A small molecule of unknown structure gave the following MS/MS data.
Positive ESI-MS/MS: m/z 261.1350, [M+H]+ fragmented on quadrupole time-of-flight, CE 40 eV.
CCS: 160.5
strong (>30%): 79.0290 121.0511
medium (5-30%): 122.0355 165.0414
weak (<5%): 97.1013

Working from [M+H]+: M = 261.1350 - 1.0073 = 260.1277 Da.
How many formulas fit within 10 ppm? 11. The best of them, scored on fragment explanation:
C13H16N4O2 +1.5 ppm, 100%
C8H17ClN8 +4.8 ppm, 75%
C11H21N2O3P -4.8 ppm, 100%
Candidate C13H16N4O2 preferred (+1.5 ppm, RDBE 8); candidates such as C11H21N2O3P achieve the same coverage only with more heteroatom kinds.
Assigned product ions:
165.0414 C6H5N4O2+, loss of C7H12
121.0511 C5H5N4+, loss of C8H12O2
97.1013 C7H13+, loss of C6H4N4O2
79.0290 C4H3N2+, loss of C9H14N2O2
Structure: O=c1onc(-c2ncccn2)n1CC1CCCCC1 (C13H16N4O2).
